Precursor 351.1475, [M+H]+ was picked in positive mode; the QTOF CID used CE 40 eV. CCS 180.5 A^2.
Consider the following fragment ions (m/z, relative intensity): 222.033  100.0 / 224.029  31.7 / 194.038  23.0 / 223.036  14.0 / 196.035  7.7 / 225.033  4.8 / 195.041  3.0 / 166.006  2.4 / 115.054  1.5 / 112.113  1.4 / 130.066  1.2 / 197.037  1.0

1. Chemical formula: C18H23ClN2O3
2. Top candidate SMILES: O=C(c1cc(N2CCCC2=O)ccc1Cl)N1CCCCC(CO)C1
